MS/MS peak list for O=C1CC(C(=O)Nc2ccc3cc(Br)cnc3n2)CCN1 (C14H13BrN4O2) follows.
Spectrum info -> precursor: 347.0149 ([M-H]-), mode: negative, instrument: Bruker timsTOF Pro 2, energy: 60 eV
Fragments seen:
78.9192 999 Br-
194.9568 56
221.9671 341 C8H5BrN3-
